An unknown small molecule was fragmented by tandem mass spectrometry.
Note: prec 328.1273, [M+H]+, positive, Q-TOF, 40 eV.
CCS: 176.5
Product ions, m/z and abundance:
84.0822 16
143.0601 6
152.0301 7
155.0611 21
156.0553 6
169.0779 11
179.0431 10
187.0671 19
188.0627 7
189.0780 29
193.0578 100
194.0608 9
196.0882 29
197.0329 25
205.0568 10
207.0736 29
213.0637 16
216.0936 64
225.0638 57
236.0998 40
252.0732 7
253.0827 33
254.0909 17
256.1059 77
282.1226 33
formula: C15H16F3N3O2
rdbe: 8
smiles: CC(O)C(=O)N1CCN(c2ccc(C(F)(F)F)c(C#N)c2)CC1
